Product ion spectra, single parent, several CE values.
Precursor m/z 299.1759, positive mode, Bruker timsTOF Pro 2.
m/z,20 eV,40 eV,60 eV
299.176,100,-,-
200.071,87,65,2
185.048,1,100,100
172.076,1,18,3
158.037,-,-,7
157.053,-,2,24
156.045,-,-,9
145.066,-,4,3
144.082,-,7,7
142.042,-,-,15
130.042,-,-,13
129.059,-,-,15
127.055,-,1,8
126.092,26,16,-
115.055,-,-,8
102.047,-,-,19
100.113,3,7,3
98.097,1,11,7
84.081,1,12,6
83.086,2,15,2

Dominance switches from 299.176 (C18H23N2O2+) to 185.048 (C11H7NO2+) across the collision energy range.
adduct	[M+H]+
fragments	200.071 C12H10NO2+, 185.048 C11H7NO2+, 172.076 C11H10NO+, 157.053 C10H7NO+, 142.042 C10H6O+, 129.059 C9H7N+, 126.092 C7H12NO+, 98.097 C6H12N+
formula	C18H22N2O2
name	1-[4-(2-methoxyphenyl)-1H-pyrrole-3-carbonyl]-3-methylpiperidine
smiles	C1CCN(C(=O)c2c[nH]cc2-c2ccccc2OC)CC1C
